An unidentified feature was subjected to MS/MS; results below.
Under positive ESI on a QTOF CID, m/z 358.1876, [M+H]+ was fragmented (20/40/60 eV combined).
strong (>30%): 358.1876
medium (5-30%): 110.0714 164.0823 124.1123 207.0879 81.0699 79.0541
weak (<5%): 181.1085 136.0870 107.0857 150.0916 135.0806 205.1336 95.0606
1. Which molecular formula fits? C18H23N5O3
2. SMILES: Cn1cc(N2CCC(N3C(=O)C4CC5CCCCC5N4C3=O)C2=O)cn1
